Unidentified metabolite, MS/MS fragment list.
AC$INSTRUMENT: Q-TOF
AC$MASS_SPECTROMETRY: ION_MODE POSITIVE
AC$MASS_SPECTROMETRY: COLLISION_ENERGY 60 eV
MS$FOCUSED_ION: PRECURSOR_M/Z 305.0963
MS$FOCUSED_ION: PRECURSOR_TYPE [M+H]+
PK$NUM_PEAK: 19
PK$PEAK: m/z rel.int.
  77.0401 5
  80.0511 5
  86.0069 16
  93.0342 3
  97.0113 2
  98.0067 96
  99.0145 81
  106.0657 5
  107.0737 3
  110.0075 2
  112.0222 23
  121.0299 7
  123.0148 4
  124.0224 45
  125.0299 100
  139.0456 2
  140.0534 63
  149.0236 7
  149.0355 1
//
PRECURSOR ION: C15H17N2O3S+
FORMULA: C15H16N2O3S
GROUPS: carboxylic acid, amide, benzene ring, thiazole
SMILES: CCC(C)(NC(=O)c1ccc(C(=O)O)cc1)c1nccs1
